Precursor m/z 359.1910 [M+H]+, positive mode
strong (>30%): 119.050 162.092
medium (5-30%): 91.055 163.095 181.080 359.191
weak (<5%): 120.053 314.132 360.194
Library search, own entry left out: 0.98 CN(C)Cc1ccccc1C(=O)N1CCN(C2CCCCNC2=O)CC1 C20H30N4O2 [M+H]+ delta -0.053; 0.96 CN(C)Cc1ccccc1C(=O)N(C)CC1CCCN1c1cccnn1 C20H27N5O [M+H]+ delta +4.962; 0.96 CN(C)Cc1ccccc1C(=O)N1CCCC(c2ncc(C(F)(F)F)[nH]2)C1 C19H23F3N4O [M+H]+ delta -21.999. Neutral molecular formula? C19H26N4OS. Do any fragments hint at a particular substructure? 91.055 = benzyl/tropylium. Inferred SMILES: c1nc(N2CCN(C(=O)c3ccccc3CN(C)C)CC2)sc1CC. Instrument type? Bruker timsTOF Pro 2. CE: 20/40/60 eV combined. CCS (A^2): 184.1.
